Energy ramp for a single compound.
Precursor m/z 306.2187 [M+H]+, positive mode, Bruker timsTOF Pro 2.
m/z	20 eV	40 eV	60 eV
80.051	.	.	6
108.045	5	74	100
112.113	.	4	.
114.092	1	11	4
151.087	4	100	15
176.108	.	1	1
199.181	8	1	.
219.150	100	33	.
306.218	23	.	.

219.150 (C13H19N2O+) dominates at low energy and 108.045 (C6H6NO+) at high energy.
1. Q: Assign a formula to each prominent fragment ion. 219.150 C13H19N2O+; 151.087 C8H11N2O+; 114.092 C6H12NO+; 108.045 C6H6NO+
2. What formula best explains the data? C17H27N3O2
3. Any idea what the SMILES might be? Cc1[nH]ccc1C(=O)N(CCN1CCOCC1)C1CCCC1
